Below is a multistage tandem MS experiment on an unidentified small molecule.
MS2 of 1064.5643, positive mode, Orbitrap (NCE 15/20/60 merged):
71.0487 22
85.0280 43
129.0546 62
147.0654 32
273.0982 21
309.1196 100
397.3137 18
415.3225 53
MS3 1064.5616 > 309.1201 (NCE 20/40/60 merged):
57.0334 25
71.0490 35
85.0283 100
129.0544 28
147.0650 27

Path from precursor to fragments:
C51H86NO22+ -(C39H65NO13)-> C12H21O9+
Question: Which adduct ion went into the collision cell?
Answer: [M+NH4]+
Question: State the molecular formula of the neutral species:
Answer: C51H82O22
Question: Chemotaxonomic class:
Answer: Lipids and lipid-like molecules > Steroids and steroid derivatives
Question: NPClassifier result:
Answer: Terpenoids > Steroids
Question: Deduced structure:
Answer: CC1CCC2(OC1)OC1CC3C4CC=C5CC(OC6OC(CO)C(OC7OC(CO)C(O)C(OC8OC(CO)C(O)C(O)C8O)C7O)C(O)C6OC6OC(C)C(O)C(O)C6O)CCC5(C)C4CCC3(C)C1C2C
Question: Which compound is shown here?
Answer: Zingiberen newsaponin
